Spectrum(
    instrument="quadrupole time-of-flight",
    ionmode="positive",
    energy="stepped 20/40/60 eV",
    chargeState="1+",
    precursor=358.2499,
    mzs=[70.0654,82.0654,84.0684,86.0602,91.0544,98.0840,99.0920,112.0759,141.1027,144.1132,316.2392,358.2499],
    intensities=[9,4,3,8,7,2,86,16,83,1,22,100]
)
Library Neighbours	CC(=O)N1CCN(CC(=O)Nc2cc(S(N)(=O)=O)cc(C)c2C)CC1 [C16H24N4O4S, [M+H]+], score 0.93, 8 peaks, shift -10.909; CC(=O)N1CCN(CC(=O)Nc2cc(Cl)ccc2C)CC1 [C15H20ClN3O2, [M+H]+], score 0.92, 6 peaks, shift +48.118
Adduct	[M+H]+
Formula	C21H31N3O2
Fragments	316.2392 C19H30N3O+; 141.1027 C7H13N2O+; 99.0920 C5H11N2+
Rdbe	8
Smiles	CC(=O)N1CCN(CC(=O)NCC2(c3ccccc3)CCCCC2)CC1
Name	2-(4-acetylpiperazin-1-yl)-N-[(1-phenylcyclohexyl)methyl]acetamide
